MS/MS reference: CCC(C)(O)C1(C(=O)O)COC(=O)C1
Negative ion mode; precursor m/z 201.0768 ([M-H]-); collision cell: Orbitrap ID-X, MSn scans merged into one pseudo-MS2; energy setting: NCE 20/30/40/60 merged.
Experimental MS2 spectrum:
<pre>
1) 41.0031 <0.18>
2) 59.0135 <0.36>
3) 71.0501 <0.12>
4) 85.0658 <0.07>
5) 99.0814 <0.11>
6) 101.0607 <0.10>
7) 111.0450 <0.34>
8) 127.0762 <1.00>
9) 139.0763 <0.06>
10) 157.0869 <0.28>
11) 183.0658 <0.19>
12) 201.0762 <0.77>
</pre>
